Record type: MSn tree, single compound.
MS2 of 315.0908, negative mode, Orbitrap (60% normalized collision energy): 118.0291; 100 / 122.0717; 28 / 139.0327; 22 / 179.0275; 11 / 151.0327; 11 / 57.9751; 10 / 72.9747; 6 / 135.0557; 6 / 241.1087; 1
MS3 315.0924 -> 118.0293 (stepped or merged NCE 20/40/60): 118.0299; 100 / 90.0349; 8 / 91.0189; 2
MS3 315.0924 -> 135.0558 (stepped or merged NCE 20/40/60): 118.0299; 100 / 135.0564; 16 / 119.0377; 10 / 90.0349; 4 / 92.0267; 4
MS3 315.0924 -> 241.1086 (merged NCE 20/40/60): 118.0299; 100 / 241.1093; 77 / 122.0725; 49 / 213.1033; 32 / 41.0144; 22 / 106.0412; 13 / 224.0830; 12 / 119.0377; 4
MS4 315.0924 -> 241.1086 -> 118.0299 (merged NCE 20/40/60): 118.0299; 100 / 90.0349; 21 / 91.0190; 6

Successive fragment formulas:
C15H15N4O2S- -(C8H11N3OS)-> C7H4NO-
C15H15N4O2S- -(C8H8N2OS)-> C7H7N2O-
Question: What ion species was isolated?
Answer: [M-H]-
Question: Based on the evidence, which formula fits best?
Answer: C15H16N4O2S
Question: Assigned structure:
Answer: Cc1cc(C)nc(SCC(=O)NN=Cc2cccc(O)c2)n1
